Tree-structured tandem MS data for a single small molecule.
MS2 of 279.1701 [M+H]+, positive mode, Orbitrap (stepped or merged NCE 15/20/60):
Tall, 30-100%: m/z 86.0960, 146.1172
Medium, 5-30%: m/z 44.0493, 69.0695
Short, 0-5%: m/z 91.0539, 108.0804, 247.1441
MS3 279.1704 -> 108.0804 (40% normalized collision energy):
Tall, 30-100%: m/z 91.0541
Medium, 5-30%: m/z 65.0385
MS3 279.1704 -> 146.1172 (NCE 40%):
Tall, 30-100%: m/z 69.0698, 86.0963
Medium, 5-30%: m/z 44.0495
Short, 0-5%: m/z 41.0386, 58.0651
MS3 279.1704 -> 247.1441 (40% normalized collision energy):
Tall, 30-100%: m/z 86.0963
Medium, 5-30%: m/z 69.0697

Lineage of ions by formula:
C15H23N2O3+ -(C8H13NO3)-> C7H10N+
C15H23N2O3+ -(C8H7NO)-> C7H16NO2+
C15H23N2O3+ -(CH4O)-> C14H19N2O2+
{"formula": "C15H22N2O3", "smiles": "C(=O)(NCc1ccccc1)NC(C(=O)OC)C(C)CC"}
